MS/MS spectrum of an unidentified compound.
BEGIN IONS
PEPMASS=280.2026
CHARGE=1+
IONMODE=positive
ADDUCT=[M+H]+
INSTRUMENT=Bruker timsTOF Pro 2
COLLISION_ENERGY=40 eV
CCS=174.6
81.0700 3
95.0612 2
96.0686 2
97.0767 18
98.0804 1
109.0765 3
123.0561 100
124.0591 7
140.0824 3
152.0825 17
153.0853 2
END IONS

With [M+H]+ as the ion type, we get M = 280.2026 - 1.0073 = 279.1953.
Within 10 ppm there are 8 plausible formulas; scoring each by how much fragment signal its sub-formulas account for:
C8H25N9S -0.1 ppm, 90%
C15H25N3O2 +2.3 ppm, 93%
C13H30NO3P -3.6 ppm, 79%
Since C15H25N3O2 explains more fragment intensity than any rival, it was chosen (+2.3 ppm, RDBE 5).
Reading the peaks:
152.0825 C7H10N3O+, loss of C8H16O
140.0824 C6H10N3O+, loss of C9H16O
123.0561 C6H7N2O+, loss of C9H19NO
97.0767 C5H9N2+, loss of C10H17NO2
Substructure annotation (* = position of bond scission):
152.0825 *CNC(=O)c1cc(C)nn1C
140.0824 *NC(=O)c1cc(C)nn1C
123.0561 *C(=O)c1cc(C)nn1C
97.0767 *c1cc(C)nn1C
The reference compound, Cc1cc(C(=O)NCC2CCOC2C(C)(C)C)n(C)n1, has the formula C15H25N3O2.
